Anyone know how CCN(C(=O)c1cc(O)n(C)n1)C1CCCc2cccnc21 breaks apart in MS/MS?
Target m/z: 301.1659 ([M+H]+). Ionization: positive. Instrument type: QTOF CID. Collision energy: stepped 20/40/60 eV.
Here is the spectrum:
strong (>30%): 117.058 [C8H7N+] 125.035 [C5H5N2O2+] 132.081 [C9H10N+]
medium (5-30%): 130.066 [C9H8N+] 170.093 [C7H12N3O2+]
weak (<5%): 115.055 [C9H7+] 301.166 [C16H21N4O2+]
Ion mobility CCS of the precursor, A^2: 170.5
